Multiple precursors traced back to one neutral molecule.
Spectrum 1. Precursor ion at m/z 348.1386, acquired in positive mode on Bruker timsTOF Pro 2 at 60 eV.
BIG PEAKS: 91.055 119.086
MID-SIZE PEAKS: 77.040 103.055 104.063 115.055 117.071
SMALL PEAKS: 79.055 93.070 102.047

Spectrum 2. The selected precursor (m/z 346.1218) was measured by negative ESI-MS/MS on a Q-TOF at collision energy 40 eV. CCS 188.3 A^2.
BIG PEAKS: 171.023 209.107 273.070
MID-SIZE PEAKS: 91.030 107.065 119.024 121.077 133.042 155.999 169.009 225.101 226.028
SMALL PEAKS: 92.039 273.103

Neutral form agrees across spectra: 347.1313 from 348.1386 as [M+H]+, 347.1291 from 346.1218 as [M-H]-.
{"formula": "C17H21N3O3S", "fragments": "from the [M+H]+ precursor, 119.086 C9H11+; 117.071 C9H9+; 104.063 C8H8+; 103.055 C8H7+; 91.055 C7H7+", "smiles": "Cc1cccc(C)c1CN(C)C(=O)Nc1cc(S(C)(=O)=O)ccn1"}
